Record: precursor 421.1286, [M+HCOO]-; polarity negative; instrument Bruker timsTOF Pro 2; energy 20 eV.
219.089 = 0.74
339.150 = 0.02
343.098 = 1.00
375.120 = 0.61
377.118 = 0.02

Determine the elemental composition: C18H21ClN4O3. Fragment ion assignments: 375.120 C18H20ClN4O3-; 343.098 C17H16ClN4O2-; 219.089 C10H11N4O2-. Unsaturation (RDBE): 10. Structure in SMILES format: C(NC(=O)Cc1c(Cl)cccc1OC)C1CCn2ncc(C(N)=O)c2C1.
